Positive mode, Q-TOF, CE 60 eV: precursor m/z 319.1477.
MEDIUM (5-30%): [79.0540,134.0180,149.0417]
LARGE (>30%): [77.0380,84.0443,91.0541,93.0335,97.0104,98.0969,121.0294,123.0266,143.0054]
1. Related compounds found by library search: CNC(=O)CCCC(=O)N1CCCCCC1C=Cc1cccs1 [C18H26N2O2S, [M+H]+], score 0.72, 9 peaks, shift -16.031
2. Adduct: [M+H]+
3. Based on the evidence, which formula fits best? C17H22N2O2S
4. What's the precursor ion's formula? C17H23N2O2S+
5. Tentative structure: O=C1CCC(C(=O)N2CCCCCC2C=Cc2cccs2)N1
